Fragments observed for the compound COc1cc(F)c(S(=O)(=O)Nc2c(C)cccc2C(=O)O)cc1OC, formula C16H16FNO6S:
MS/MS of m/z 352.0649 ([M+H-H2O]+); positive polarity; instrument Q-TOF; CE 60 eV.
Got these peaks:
peak_mz;I(rel) %;label
104.050;100;C7H6N+
186.072;85;
105.057;51;C7H7N+
143.051;36;C7H8FO2+
242.062;34;
214.066;31;
230.062;30;
113.004;27;
